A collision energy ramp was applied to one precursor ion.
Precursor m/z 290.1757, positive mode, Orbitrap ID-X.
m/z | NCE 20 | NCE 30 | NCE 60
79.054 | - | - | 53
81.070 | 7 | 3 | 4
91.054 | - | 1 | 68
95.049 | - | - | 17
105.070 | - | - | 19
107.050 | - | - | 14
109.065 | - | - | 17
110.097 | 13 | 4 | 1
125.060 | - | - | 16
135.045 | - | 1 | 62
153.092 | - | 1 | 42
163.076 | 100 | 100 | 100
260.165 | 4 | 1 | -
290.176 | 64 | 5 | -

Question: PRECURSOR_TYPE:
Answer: [M+H]+
Question: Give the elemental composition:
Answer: C17H23NO3
Question: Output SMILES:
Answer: CCOc1cc(C(=O)N2CCC3(CCO3)CC2)ccc1C
Question: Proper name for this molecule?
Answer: 7-(3-ethoxy-4-methylbenzoyl)-1-oxa-7-azaspiro[3.5]nonane
